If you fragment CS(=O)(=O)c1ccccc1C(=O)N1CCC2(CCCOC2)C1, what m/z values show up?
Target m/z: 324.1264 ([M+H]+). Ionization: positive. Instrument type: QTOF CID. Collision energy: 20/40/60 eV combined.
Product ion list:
#1 (80.026,25)
#2 (81.034,46)
#3 (91.055,28)
#4 (92.026,24)
#5 (104.026,60)
#6 (109.029,40)
#7 (120.021,28)
#8 (121.028,23)
#9 (151.993,58)
#10 (183.012,1000)
#11 (185.009,63)
#12 (324.127,357)
